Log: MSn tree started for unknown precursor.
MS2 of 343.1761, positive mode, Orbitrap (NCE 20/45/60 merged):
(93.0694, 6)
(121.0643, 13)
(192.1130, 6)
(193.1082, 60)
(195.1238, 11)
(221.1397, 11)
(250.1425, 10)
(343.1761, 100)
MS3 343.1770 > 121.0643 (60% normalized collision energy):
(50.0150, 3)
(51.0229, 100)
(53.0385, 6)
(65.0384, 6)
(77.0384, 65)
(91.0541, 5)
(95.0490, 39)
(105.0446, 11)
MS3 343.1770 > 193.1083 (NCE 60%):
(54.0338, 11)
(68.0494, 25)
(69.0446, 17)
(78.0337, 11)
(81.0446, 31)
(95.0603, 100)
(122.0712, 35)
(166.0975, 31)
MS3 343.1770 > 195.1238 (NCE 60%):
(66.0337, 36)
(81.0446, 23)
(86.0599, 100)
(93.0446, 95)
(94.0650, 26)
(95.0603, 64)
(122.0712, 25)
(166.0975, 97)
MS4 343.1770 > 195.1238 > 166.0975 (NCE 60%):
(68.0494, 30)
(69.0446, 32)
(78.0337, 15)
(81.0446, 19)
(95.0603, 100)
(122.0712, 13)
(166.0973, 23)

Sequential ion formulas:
C18H23N4O3+ -(C10H14N4O2)-> C8H9O+
C18H23N4O3+ -(C9H10O2)-> C9H13N4O+
C18H23N4O3+ -(C9H8O2)-> C9H15N4O+ -(CH3N)-> C8H12N3O+
{"adduct": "[M+H]+", "formula": "C18H22N4O3", "smiles": "c1(N2CCOCC2)ccnc(CNC(=O)C(C)Oc2ccccc2)n1"}
